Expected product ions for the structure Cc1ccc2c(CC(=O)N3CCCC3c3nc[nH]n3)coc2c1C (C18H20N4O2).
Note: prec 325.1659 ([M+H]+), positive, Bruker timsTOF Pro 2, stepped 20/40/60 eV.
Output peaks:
MZ	abundance
70.040	0.20
70.065	0.20
91.055	0.24
115.054	0.11
116.062	0.20
122.071	0.13
129.070	0.07
131.086	0.30
139.098	0.87
159.081	0.93
187.076	1.00
325.166	0.32
